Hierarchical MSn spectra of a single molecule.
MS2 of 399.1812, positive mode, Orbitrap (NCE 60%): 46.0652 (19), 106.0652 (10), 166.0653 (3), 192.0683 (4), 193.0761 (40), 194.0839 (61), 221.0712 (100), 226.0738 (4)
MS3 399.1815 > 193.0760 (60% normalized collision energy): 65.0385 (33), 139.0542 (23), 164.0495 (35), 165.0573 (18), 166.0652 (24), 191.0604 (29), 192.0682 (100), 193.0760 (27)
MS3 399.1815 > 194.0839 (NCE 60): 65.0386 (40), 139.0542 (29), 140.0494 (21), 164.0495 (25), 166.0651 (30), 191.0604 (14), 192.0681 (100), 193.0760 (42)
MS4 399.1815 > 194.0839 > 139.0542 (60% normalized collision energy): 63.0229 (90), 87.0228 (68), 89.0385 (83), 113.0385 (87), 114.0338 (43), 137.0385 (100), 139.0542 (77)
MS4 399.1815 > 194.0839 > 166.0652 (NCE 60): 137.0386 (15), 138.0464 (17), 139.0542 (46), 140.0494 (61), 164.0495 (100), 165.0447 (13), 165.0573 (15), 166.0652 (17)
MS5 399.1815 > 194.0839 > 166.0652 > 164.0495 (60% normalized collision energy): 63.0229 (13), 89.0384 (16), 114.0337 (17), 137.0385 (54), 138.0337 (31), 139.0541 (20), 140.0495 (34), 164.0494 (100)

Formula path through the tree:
C24H23N4O2+ -(C11H14N2O2)-> C13H9N2+
C24H23N4O2+ -(C11H13N2O2)-> C13H10N2+ -(CH2N)-> C12H8N+ -(H2)-> C12H6N+
Ion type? [M+H]+. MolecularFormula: C24H22N4O2. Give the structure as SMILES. CN(C)C(=O)Cc1ccc(NC(=O)c2ccc(-n3cnc4ccccc43)cc2)cc1.
